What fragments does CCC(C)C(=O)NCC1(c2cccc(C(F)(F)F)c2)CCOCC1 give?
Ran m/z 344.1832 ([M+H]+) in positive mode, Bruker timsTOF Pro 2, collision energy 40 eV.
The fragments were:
|mz|Abund|annotation|
|---|---|---|
|153.051|4|C9H7F2+|
|159.042|100|C8H6F3+|
|173.058|21|C9H8F3+|
|173.077|3||
|177.052|17||
|179.066|5|C11H9F2+|
|183.043|4|C10H6F3+|
|185.058|5|C10H8F3+|
|193.082|3|C12H11F2+|
|194.078|3||
|197.058|33|C11H8F3+|
|199.074|45|C11H10F3+|
|205.083|7||
|213.089|16|C12H12F3+|
|222.110|3||
|223.094|7||
|225.089|20|C13H12F3+|
|240.119|5|C13H16F2NO+|
|243.099|12|C13H14F3O+|
|260.128|3|C13H17F3NO+|
